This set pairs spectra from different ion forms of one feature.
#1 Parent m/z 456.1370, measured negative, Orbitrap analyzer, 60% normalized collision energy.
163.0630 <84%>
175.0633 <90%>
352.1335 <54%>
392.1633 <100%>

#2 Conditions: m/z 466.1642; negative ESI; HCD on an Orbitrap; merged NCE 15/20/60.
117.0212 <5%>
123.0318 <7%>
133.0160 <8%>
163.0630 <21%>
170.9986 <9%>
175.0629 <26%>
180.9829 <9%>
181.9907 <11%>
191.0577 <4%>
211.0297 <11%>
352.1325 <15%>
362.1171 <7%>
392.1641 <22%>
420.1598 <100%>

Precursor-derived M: 421.1676 from 456.1370 as [M+Cl]-, 421.1660 from 466.1642 as [M+HCOO]-.
Composition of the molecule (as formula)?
C20H27N3O5S
Formula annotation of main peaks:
from the [M+HCOO]- precursor, 392.1641 C19H26N3O4S-; 352.1325 C16H22N3O4S-; 181.9907 C7H4NO3S-; 170.9986 C6H5NO3S-; 163.0630 C9H9NO2-
Write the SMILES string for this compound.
CCC1Oc2ccc(S(=O)(=O)N3CCC(C(=O)N4CCCC4)CC3)cc2NC1=O
Name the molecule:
2-ETHYL-6-{[4-(PYRROLIDINE-1-CARBONYL)PIPERIDIN-1-YL]SULFONYL}-3,4-DIHYDRO-2H-1,4-BENZOXAZIN-3-ONE
